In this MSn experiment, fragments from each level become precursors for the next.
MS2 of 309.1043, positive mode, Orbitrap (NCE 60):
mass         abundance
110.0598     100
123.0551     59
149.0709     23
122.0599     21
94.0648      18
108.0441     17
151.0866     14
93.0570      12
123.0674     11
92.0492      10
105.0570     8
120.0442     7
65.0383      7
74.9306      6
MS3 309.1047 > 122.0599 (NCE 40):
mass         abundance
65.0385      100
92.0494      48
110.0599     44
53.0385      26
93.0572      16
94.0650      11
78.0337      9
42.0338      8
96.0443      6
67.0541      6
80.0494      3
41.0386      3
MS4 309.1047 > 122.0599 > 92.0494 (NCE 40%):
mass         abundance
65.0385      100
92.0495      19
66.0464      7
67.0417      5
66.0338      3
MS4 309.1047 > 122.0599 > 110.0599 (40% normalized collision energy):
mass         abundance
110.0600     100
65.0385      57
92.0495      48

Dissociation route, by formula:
C15H15F2N2O3+ -(C8H7F2NO2)-> C7H8NO+ -(CH2O)-> C6H6N+
C15H15F2N2O3+ -(C8H7F2NO2)-> C7H8NO+ -(C)-> C6H8NO+
Adduct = [M+H]+
Formula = C15H14F2N2O3
Smiles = COc1ncccc1CNC(=O)COc1ccc(F)c(F)c1
Name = 2-(3,4-DIFLUOROPHENOXY)-N-[(2-METHOXYPYRIDIN-3-YL)METHYL]ACETAMIDE
